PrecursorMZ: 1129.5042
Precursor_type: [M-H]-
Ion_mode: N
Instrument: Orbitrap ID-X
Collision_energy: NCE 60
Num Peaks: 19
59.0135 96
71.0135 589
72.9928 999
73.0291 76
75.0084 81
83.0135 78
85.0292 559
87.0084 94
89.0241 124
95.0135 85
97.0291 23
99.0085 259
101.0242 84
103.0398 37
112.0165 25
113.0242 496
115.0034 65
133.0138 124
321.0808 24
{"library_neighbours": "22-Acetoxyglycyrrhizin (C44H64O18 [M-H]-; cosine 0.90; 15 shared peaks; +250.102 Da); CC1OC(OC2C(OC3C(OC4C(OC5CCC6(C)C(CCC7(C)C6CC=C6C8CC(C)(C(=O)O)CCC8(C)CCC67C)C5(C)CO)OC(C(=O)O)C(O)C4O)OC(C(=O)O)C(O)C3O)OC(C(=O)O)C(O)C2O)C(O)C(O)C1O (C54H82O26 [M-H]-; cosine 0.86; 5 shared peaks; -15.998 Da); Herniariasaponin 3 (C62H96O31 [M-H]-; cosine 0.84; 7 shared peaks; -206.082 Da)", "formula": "C54H82O25", "precursor_ion": "C54H81O25-", "diagnostic_ions": "113.0242 = hexuronic-acid or hexose ring fragment; 59.0135 = acetate or sugar cross-ring ion", "rdbe": "14", "class": "Terpene glycosides", "smiles": "CC1OC(OC2C(OC3C(OC4C(OC5CCC6(C)C(CCC7(C)C6CC=C6C8CC(C)(C(=O)O)CCC8(C)CCC67C)C5(C)C)OC(C(=O)O)C(O)C4O)OC(C(=O)O)C(O)C3O)OC(C(=O)O)C(O)C2O)C(O)C(O)C1O"}
